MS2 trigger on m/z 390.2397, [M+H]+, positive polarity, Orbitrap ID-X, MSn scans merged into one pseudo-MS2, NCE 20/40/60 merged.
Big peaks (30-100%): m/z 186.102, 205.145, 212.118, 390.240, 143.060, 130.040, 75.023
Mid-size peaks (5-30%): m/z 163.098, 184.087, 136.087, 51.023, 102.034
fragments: 212.118 C13H14N3+; 205.145 C11H17N4+; 186.102 C11H12N3+
formula: C22H27N7
groups: benzene ring; piperazine; pyrrolidine; pyrimidine
smiles: Cc1cc(N2CCN(c3nc4ccccc4nc3C)CC2)nc(N2CCCC2)n1
